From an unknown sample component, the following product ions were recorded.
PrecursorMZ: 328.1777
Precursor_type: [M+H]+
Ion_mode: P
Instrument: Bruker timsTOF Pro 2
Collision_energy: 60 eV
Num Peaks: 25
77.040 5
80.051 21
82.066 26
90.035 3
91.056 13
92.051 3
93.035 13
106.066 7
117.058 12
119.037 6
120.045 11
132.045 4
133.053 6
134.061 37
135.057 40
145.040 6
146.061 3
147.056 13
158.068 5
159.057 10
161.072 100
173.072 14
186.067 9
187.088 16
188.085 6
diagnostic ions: 77.040 = phenyl
formula: C17H21N5O2
smiles: CC(C)c1noc(CN2CCN(c3nc4ccccc4o3)CC2)n1
